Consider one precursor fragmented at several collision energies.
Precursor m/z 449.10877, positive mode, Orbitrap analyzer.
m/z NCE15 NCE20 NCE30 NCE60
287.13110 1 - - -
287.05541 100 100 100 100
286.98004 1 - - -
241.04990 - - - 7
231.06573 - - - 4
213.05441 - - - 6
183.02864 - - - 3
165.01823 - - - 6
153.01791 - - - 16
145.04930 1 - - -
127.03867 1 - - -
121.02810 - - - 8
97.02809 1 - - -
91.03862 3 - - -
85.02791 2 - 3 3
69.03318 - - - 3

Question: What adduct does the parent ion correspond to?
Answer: [M+H]+
Question: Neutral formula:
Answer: C21H20O11
Question: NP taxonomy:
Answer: Shikimates and Phenylpropanoids; Flavonoids; Flavonols
Question: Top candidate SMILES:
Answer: O=c1c(OC2OC(CO)C(O)C(O)C2O)c(-c2ccc(O)cc2)oc2cc(O)cc(O)c12
Question: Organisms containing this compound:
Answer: Camellia sinensis, Phaseolus vulgaris and others
